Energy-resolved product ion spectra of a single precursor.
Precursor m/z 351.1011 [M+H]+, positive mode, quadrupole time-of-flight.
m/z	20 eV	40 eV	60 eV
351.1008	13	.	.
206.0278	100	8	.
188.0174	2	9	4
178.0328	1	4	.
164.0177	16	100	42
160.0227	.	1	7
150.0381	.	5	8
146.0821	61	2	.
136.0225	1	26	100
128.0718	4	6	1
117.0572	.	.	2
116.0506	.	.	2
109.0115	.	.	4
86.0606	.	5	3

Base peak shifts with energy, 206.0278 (C10H8NO2S+) first, then 136.0225 (C7H6NS+) at the top of the ramp.
- From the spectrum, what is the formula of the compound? C16H18N2O5S
- Output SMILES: O=C(O)CC1CN(C(=O)CC2Sc3ccccc3NC2=O)CCO1
- Proper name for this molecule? 2-{4-[2-(3-oxo-3,4-dihydro-2H-1,4-benzothiazin-2-yl)acetyl]morpholin-2-yl}acetic acid
